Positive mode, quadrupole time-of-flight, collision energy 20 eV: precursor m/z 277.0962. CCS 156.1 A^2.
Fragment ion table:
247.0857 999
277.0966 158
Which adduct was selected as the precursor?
[M+Na]+
Predicted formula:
C12H15FN2O3
Assign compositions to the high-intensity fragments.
247.0857 C11H13FN2NaO2+
Deduced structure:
C1OCc2cc(F)cc(CCNC(=O)NC)c2O1
Molecule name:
1-[2-(6-fluoro-2,4-dihydro-1,3-benzodioxin-8-yl)ethyl]-3-methylurea
